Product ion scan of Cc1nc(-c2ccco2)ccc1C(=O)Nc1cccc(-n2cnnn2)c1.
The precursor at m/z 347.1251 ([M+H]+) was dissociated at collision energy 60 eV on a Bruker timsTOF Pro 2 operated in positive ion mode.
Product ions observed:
77.0388 44
89.0387 5
90.0344 6
102.0465 7
103.0546 92
104.0493 9
117.0577 21
128.0503 10
129.0571 7
130.0658 100
131.0498 28
132.0812 3
140.0501 10
157.0528 8
158.0610 42
